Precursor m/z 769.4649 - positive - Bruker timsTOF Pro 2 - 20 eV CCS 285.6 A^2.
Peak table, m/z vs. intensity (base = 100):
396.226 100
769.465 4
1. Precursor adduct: [2M+Na]+
2. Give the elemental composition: C21H31N3O3
3. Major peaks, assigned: 396.226 C21H31N3NaO3+
4. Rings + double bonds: 8
